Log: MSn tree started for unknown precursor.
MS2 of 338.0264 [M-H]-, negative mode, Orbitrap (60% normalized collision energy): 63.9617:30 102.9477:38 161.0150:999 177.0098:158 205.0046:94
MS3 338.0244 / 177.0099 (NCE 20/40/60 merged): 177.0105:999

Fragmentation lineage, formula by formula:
C15H13ClNO4S-, minus C10H6Cl gives C5H7NO4S-
Which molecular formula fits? C15H14ClNO4S. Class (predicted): Naphthalene sulfonic acids and derivatives. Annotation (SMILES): O=C(O)C1CCCN1S(=O)(=O)c1cccc2cccc(Cl)c12.
